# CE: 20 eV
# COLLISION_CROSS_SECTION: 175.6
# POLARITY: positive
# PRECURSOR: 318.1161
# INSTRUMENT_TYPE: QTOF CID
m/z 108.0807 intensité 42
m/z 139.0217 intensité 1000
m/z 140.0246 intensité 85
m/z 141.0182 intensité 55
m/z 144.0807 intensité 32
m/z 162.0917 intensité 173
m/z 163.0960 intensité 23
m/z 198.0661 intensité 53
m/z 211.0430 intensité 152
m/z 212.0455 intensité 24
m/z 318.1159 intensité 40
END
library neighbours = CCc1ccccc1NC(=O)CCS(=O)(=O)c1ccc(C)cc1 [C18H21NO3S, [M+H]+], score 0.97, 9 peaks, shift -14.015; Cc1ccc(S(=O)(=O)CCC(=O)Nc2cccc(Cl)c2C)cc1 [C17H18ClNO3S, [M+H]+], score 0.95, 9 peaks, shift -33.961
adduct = [M+H]+
formula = C17H19NO3S
smiles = c1cccc(NC(=O)CCS(=O)(=O)c2ccc(C)cc2)c1C
